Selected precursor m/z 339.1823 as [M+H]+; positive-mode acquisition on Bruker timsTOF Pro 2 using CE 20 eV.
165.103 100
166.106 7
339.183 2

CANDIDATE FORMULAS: C19H22N4O2 (+2.2 ppm), C15H27FO7 (+2.8 ppm), C11H26N6O4S (+4.1 ppm), C14H28FN2O4P (-6.1 ppm), C15H28ClFN2O3 (-6.6 ppm); 38 CHNOPSFCl formulas within 10 ppm
FORMULA: C19H22N4O2
FRAGMENTS: 165.103 C9H13N2O+
SMILES: Cn1cc(C(=O)NCc2ncc(-c3ccccc3)o2)c(C(C)(C)C)n1
